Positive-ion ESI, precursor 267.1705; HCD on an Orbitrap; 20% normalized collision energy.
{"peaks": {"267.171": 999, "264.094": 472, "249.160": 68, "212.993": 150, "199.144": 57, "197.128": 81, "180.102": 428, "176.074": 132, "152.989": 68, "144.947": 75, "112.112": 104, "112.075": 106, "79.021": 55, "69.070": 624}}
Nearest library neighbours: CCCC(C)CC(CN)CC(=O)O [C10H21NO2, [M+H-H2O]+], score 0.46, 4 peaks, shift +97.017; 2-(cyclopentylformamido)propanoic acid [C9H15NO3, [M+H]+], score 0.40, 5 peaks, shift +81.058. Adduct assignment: [M+H-H2O]+. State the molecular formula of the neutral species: C14H24N2O4. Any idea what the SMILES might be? CC(O)(CO)CNC(=O)C1CCCN(C(=O)C2CC2)C1.
